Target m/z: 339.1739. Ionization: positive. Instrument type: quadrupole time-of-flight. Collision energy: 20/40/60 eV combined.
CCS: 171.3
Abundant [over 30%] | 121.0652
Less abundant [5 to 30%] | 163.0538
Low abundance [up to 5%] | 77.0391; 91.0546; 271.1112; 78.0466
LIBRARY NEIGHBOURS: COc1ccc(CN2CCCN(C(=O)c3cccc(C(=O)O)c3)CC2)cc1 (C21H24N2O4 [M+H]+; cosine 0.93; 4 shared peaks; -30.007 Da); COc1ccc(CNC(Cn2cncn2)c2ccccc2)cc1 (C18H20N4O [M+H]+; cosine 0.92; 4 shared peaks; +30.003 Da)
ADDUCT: [M+H]+
NEUTRAL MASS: 338.1664
FORMULA: C17H26N2O3S
PRECURSOR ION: C17H27N2O3S+
FRAGMENTS: 163.0538 C5H11N2O2S+, 121.0652 C8H9O+, 91.0546 C7H7+, 77.0391 C6H5+
DIAGNOSTIC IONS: 121.0652 = methoxybenzyl, 91.0546 = benzyl/tropylium, 77.0391 = phenyl
SMILES: COc1ccc(CN(C(C)C2CC2)S(=O)(=O)N2CCCC2)cc1
NAME: N-(1-cyclopropylethyl)-N-[(4-methoxyphenyl)methyl]pyrrolidine-1-sulfonamide
